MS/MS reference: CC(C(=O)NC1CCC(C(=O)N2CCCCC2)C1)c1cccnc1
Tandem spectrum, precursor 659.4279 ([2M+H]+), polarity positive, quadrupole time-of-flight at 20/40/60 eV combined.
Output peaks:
112.0740:45 134.0598:225 245.1307:51 330.2190:999
CCS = 277.8
